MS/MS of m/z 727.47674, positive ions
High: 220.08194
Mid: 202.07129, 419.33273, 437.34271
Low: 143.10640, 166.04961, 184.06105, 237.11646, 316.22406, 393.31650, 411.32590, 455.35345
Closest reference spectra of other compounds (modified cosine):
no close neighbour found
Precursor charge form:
[M+NH4]+
So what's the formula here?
C38H63NO11
Main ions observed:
455.35345 C30H47O3+; 437.34271 C30H45O2+; 220.08194 C8H14NO6+; 202.07129 C8H12NO5+
Which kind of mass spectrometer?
Orbitrap ID-X
Which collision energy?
20% (normalized)
